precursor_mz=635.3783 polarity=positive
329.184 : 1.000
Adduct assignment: [2M+Na]+
Mass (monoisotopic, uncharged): 306.1943
Elemental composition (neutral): C17H26N2O3
Unsaturation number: 6
Which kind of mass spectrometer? Bruker timsTOF Pro 2
Collision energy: 40 eV
Collision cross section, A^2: 255.3
